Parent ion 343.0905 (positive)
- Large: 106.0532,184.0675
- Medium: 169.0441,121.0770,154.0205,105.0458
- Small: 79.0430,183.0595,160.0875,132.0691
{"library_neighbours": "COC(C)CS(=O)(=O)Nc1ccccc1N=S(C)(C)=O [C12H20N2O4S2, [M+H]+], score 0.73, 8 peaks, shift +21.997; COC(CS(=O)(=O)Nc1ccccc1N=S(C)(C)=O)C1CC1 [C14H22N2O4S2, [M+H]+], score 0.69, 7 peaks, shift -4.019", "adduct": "[M+H]+", "formula": "C13H18N4O3S2", "smiles": "Cc1nc(S(=O)(=O)Nc2ccc(N=S(C)(C)=O)cc2)cn1C", "instrument": "Bruker timsTOF Pro 2", "collision_energy": "40 eV"}
